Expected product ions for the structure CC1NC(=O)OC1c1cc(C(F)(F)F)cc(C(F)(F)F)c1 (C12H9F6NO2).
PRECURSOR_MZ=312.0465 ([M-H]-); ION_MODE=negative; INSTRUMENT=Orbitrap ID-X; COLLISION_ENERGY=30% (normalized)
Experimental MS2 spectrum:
41.998|1000; 213.014|57; 244.039|22; 264.045|49; 271.021|23; 284.052|192
